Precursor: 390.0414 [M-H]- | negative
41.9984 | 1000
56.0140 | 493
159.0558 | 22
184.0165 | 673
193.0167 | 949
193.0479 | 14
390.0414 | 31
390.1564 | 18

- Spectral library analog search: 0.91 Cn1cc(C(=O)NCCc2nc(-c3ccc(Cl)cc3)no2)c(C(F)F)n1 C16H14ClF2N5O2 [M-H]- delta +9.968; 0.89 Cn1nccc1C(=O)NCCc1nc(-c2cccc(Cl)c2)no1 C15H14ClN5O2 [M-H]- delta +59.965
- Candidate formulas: C9H16ClF5N3O4P (-0.1 ppm), C18H15Cl2N3O3 (-0.9 ppm), C16H19ClFNO3S2 (+2.0 ppm); 91 CHNOPSFCl formulas within 5 ppm
- What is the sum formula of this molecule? C18H15Cl2N3O3
- Annotated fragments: 193.0167 C9H6ClN2O-, 184.0165 C8H7ClNO2-, 56.0140 C2H2NO-, 41.9984 CNO-
- What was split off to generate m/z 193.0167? C9H8ClNO2
- List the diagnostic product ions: 41.9984 = cyanate
- Annotation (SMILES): COc1cc(C(=O)NCCc2nc(-c3cccc(Cl)c3)no2)ccc1Cl
- Which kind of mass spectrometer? Orbitrap ID-X, MSn scans merged into one pseudo-MS2
- Collision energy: NCE 15/20/40/60 merged
